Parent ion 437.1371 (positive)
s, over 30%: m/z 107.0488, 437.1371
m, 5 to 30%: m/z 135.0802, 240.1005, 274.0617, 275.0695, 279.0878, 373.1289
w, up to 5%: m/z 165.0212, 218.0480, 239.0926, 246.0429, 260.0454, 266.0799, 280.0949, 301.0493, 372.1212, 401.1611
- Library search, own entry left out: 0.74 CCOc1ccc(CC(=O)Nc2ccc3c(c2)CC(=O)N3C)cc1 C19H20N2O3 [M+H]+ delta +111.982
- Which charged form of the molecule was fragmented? [M+H]+
- Which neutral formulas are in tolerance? C14H31ClFN4O2PS2 (-0.1 ppm), C23H21ClN4O3 (-0.9 ppm), C19H22FN4O5P (-3.1 ppm); 128 CHNOPSFCl formulas within 5 ppm
- Deduce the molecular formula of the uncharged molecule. C23H21ClN4O3
- Which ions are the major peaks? 279.0878 C15H11N4O2+; 275.0695 C13H12ClN4O+; 107.0488 C7H7O+
- Putative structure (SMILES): c1(OCC)ccc(CC(=O)Nc2cc(-c3cn4nc(OC)ccc4n3)ccc2Cl)cc1
- Instrument: Orbitrap ID-X
- Collision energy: stepped or merged NCE 20/60
